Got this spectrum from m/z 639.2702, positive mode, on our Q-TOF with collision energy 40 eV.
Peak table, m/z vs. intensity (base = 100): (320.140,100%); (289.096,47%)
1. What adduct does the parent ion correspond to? [2M+H]+
2. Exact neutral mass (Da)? 319.1321
3. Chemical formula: C19H17N3O2
4. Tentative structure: CNC(=O)c1cccc(NC(=O)c2ccc3ncccc3c2)c1C
